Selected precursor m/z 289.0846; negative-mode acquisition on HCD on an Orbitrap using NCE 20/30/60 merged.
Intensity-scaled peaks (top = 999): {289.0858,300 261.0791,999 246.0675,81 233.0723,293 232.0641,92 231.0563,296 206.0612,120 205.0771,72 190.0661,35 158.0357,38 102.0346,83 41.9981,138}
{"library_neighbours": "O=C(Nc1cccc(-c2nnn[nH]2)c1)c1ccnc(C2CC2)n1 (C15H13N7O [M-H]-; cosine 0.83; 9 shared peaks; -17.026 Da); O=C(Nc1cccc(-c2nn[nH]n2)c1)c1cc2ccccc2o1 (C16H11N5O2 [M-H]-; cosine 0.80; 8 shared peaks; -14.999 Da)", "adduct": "[M-H]-", "candidate_formulas": "C7H12ClFN10 (-0.1 ppm), C15H10N6O (+0.9 ppm), C11H15FN2O6 (+1.6 ppm), C14H20ClFOS (+3.9 ppm), C10H20ClFO6 (-4.7 ppm); 25 CHNOPSFCl formulas within 5 ppm", "formula": "C15H10N6O", "smiles": "N#Cc1cccc(C(=O)Nc2cccc(-c3nn[nH]n3)c2)c1"}
